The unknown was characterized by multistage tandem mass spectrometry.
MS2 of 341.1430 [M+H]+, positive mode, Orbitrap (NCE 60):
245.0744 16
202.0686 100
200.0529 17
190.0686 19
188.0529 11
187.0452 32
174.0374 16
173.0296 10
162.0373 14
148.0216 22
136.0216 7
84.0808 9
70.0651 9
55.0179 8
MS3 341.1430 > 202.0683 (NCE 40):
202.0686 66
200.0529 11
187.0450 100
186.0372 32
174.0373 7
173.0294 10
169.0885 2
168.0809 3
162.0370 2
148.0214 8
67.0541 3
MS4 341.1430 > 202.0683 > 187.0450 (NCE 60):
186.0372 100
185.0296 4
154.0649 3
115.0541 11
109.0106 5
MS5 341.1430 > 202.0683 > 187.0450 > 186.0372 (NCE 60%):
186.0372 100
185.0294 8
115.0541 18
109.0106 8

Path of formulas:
C18H21N4OS+ -(C6H9N3O)-> C12H12NS+ -(CH3)-> C11H9NS+ -(H)-> C11H8NS+
{"formula": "C18H20N4OS", "smiles": "O=C(CCn1ccnc1)N1CCCC(c2nc3ccccc3s2)C1"}
